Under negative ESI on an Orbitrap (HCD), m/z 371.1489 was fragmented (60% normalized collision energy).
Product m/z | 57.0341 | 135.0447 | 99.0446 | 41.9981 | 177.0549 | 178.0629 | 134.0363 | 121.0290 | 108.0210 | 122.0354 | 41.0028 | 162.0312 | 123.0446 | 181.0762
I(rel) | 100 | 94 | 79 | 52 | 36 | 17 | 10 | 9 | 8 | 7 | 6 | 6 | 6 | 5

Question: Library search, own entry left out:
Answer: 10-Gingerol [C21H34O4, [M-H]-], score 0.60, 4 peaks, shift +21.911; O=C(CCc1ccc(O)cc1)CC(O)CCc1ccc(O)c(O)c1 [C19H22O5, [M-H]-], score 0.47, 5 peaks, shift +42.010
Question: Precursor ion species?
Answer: [M-H]-
Question: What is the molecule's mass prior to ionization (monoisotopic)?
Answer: 372.1573
Question: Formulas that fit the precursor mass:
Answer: C16H33ClO3S2 (+0.6 ppm), C10H17F5N10 (+1.1 ppm), C11H22F2N6O6 (-1.9 ppm), C21H24O6 (-3.0 ppm), C14H29O9P (+3.4 ppm); 44 CHNOPSFCl formulas within 5 ppm
Question: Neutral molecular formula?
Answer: C21H24O6
Question: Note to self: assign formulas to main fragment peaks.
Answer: 178.0629 C10H10O3-, 177.0549 C10H9O3-, 135.0447 C8H7O2-, 99.0446 C5H7O2-, 57.0341 C3H5O-
Question: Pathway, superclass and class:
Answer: Shikimates and Phenylpropanoids / Diarylheptanoids / Linear diarylheptanoids
Question: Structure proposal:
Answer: COc1cc(CCC(=O)CC(=O)CCc2ccc(O)c(OC)c2)ccc1O
Question: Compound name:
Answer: Tetrahydrocurcumin
Question: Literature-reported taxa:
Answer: Curcuma longa
